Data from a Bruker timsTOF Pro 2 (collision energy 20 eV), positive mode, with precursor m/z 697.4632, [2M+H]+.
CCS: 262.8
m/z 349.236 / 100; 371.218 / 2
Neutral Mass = 348.2274
Formula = C17H28N6O2
Fragments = 349.236 C17H29N6O2+
